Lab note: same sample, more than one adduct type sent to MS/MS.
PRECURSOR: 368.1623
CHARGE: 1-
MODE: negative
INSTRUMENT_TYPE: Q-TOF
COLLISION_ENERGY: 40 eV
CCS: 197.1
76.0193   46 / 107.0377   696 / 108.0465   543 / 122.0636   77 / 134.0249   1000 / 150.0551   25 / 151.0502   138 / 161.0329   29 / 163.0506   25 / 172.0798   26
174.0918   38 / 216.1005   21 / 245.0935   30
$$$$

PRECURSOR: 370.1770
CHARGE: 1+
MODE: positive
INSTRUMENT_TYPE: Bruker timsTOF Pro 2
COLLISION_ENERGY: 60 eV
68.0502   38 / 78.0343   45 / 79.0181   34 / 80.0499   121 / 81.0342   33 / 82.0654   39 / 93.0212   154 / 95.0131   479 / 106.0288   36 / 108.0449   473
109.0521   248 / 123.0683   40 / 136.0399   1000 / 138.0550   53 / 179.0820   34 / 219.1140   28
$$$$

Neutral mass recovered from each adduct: 369.1696 from 368.1623 as [M-H]-; 369.1697 from 370.1770 as [M+H]+.
Q: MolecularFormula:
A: C20H23N3O4
Q: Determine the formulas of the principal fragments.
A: from the [M-H]- precursor, 151.0502 C7H7N2O2-; 134.0249 C7H4NO2-; 108.0465 C6H6NO-; 107.0377 C6H5NO-; 76.0193 C5H2N-
Q: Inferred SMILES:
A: COc1ccc(C(=O)N2CCC(C(=O)Nc3ccccc3OC)CC2)cn1
